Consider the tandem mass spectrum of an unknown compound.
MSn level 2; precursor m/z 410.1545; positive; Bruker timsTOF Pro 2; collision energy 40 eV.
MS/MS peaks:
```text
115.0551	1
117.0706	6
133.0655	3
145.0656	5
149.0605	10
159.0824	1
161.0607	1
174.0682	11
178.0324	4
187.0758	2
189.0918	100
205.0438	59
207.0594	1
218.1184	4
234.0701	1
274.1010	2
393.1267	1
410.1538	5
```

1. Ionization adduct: [M+H]+
2. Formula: C22H23N3O3S
3. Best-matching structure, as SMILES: O=c1[nH]c(CN2CCCC2c2ccc3c(c2)OCCO3)nc2sc3c(c12)CCC3
